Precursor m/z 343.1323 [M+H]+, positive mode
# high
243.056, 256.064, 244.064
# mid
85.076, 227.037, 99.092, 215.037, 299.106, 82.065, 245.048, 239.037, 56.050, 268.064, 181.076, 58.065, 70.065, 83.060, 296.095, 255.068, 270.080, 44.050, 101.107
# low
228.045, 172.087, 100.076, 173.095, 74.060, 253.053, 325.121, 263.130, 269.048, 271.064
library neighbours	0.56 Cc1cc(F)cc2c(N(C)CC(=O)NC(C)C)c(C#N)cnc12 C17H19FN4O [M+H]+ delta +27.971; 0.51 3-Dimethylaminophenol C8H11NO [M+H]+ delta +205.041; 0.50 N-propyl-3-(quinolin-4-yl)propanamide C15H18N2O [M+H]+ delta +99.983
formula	C18H19ClN4O
class	Organoheterocyclic compounds > Benzodiazepines > Dibenzodiazepines
name	Clozapine N-oxide
smiles	C[N+]1([O-])CCN(C2=Nc3cc(Cl)ccc3Nc3ccccc32)CC1
instrument	Orbitrap ID-X
collision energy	30% (normalized)
